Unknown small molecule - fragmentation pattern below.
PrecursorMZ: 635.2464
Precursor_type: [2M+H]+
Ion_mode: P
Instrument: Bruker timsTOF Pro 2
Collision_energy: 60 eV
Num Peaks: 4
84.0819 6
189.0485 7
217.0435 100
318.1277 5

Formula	C16H19N3O2S
Smiles	O=C(c1cccc(NCc2cnsc2)c1)N1CCCC(O)C1
